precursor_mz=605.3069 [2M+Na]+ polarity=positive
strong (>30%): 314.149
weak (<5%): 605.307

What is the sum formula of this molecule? C15H21N3O3. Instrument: Bruker timsTOF Pro 2. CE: 20 eV. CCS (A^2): 234.9.
